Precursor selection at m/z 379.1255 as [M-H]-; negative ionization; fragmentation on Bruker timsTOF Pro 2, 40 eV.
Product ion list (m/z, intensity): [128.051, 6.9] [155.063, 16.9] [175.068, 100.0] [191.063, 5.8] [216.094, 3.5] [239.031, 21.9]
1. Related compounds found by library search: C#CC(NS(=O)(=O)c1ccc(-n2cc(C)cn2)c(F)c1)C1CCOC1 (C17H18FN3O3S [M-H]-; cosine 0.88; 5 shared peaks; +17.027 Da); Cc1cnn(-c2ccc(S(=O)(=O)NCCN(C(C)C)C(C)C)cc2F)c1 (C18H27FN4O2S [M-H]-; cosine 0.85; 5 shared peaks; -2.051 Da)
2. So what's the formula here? C17H21FN4O3S
3. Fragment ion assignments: 239.031 C10H8FN2O2S-, 175.068 C10H8FN2-
4. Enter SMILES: c1(C)cnn(-c2ccc(S(=O)(=O)NC3CCN(C(C)C)C3=O)cc2F)c1
